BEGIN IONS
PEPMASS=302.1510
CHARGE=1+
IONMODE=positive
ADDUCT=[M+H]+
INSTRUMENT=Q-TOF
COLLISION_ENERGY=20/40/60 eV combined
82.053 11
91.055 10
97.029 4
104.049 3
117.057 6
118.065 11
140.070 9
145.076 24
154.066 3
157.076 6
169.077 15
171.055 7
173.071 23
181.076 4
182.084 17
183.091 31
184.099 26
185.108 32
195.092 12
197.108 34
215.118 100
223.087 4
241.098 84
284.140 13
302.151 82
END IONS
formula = C16H19N3O3
smiles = O=C(NCCO)C1CCOC1c1nccn1-c1ccccc1
